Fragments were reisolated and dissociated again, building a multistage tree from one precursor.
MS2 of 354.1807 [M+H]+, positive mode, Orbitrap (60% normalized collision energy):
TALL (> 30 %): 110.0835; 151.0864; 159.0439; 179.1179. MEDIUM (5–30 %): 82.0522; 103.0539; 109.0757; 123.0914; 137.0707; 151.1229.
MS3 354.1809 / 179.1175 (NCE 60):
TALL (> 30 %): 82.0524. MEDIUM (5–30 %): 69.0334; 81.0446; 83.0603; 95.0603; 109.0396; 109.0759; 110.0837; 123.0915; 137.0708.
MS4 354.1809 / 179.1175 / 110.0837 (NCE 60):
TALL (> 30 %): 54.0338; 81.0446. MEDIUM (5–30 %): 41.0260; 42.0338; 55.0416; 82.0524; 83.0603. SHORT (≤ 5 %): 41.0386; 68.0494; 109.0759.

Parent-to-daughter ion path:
C20H24N3O3+, minus C10H9NO2 gives C10H15N2O+, minus C4H5O gives C6H10N2+
Formula: C20H23N3O3
Smiles: CCn1ccnc1C1OCCCC1NC(=O)c1oc2ccccc2c1C
